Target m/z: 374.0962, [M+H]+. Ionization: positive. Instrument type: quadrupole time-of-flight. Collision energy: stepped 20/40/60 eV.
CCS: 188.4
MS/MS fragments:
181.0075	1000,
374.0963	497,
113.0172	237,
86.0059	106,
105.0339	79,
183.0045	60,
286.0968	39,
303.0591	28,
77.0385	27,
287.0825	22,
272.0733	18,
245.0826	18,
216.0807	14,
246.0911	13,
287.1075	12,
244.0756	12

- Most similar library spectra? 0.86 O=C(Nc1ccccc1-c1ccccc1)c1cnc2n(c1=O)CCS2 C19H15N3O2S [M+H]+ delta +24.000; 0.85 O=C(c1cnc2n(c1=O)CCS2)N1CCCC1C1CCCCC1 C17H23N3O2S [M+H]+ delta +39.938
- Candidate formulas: C15H20ClF4NOS (-0.3 ppm), C15H14F3N3O5 (+1.0 ppm), C21H15N3O2S (+1.1 ppm), C12H19Cl2F2N5O2 (+1.4 ppm); 133 CHNOPSFCl formulas within 10 ppm
- Candidate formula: C21H15N3O2S
- Fragment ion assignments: 286.0968 C18H12N3O+, 181.0075 C7H5N2O2S+, 113.0172 C4H5N2S+, 105.0339 C7H5O+
- Which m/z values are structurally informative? 77.0385 = phenyl
- Can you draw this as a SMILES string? O=C(Nc1ccccc1C#Cc1ccccc1)c1cnc2n(c1=O)CCS2
